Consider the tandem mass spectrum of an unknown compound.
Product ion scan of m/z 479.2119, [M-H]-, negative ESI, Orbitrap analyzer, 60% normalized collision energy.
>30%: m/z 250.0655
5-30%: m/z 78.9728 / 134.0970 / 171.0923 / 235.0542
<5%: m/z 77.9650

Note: [M-H]- assumed; M = 479.2119 + 1.0073 = 480.2192 Da.
How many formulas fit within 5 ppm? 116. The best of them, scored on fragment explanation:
C16H30F2N10O3S +0.1 ppm, 100%
C26H32N4O3S -0.7 ppm, 100%
C20H33N8O2PS +1.5 ppm, 100%
Rather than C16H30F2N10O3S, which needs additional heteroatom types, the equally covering C26H32N4O3S is selected (-0.7 ppm, RDBE 13).
Major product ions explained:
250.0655 C11H12N3O2S-, loss of C15H19NO
235.0542 C11H11N2O2S-, loss of C15H20N2O
134.0970 C9H12N-, loss of C17H19N3O3S
78.9728 HNO2S-, loss of C26H30N3O
77.9650 NO2S-, loss of C26H31N3O
The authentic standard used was 1-[(3,5-DIMETHYL-1-PHENYL-1H-PYRAZOL-4-YL)SULFONYL]-N-(2,4,6-TRIMETHYLPHENYL)PIPERIDINE-4-CARBOXAMIDE, C26H32N4O3S, SMILES Cc1cc(C)c(NC(=O)C2CCN(S(=O)(=O)c3c(C)nn(-c4ccccc4)c3C)CC2)c(C)c1.
